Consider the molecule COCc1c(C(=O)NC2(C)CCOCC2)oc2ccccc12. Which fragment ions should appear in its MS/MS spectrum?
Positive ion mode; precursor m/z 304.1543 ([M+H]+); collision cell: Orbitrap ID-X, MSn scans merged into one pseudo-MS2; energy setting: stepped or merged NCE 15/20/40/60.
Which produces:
91.054 28 C7H7+
95.049 11 C6H7O+
103.054 14 C8H7+
119.049 12 C8H7O+
131.049 12 C9H7O+
146.060 33 C9H8NO+
174.055 100 C10H8NO2+
272.128 62 C16H18NO3+
